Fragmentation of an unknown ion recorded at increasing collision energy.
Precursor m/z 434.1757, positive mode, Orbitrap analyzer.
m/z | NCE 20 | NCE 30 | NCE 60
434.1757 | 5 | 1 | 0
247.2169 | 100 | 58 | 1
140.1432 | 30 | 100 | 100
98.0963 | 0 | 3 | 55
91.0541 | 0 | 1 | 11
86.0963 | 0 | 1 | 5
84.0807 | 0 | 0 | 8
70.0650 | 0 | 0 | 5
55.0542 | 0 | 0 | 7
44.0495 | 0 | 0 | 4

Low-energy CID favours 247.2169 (C16H27N2+), whereas high-energy CID favours 140.1432 (C9H18N+).
{"adduct": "[M+H]+", "formula": "C23H29Cl2N3O", "smiles": "CCCCN1CCC(N(Cc2ccccc2)C(=O)Nc2ccc(Cl)c(Cl)c2)CC1", "name": "NAcM-OPT"}
